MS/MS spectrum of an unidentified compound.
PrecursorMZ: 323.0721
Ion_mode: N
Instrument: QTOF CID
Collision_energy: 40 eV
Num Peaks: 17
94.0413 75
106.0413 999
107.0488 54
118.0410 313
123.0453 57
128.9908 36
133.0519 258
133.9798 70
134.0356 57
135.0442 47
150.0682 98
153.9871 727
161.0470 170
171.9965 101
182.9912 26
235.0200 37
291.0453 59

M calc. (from [M-H]-): 323.0721 + 1.0073 = 324.0794 Da
Note: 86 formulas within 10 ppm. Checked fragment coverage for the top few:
C15H12N6OS +0.1 ppm, 99%
C14H14ClFN4O2 +1.4 ppm, 100%
C10H15F2N4O4P -1.6 ppm, 100%
C12H13FN6O2S -3.4 ppm, 100%
C14H16N2O5S +4.3 ppm, 100%
No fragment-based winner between C14H14ClFN4O2 and C14H16N2O5S; C14H14ClFN4O2 is assigned (+1.4 ppm, RDBE 9).
Can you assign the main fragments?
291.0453 C13H9ClFN4O-, loss of methanol (CH4O)
161.0470 C7H5N4O-, loss of C7H8ClFO
153.9871 C7H2ClFN-, loss of C7H11N3O2
134.0356 C6H4N3O-, loss of C8H9ClFNO
133.9798 C7HClN-, loss of C7H12FN3O2
133.0519 C6H5N4-, loss of C8H8ClFO2
118.0410 C6H4N3-, loss of C8H9ClFNO2
106.0413 C5H4N3-, loss of C9H9ClFNO2
94.0413 C4H4N3-, loss of C10H9ClFNO2
Substructure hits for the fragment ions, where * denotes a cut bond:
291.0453 *C1CC(c2ncn[nH]2)N(C(=O)c2cc(F)cc(Cl)c2)C1
161.0470 *C(=O)N1CC(*)CC1c1ncn[nH]1
133.0519 *C1CC(c2ncn[nH]2)N(*)C1
94.0413 *CC(*)c1ncn[nH]1
Conclusion: 5-[(2S,4R)-1-(3-chloro-5-fluorobenzoyl)-4-methoxypyrrolidin-2-yl]-1H-1,2,4-triazole, C14H14ClFN4O2, COC1CC(c2ncn[nH]2)N(C(=O)c2cc(F)cc(Cl)c2)C1.
